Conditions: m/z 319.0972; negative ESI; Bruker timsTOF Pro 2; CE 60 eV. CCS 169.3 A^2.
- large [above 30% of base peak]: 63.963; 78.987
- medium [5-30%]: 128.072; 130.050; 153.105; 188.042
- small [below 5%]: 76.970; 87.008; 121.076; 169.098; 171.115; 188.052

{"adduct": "[M-H]-", "neutral_mass": "320.1042", "precursor_ion": "C12H19N2O6S-", "formula": "C12H20N2O6S", "rdbe": "4", "groups": "carboxylic acid; amide; sulfonamide; piperidine; morpholine", "smiles": "CS(=O)(=O)N1CCCCC1C(=O)N1CCOC(C(=O)O)C1", "name": "4-(1-methanesulfonylpiperidine-2-carbonyl)morpholine-2-carboxylic acid"}
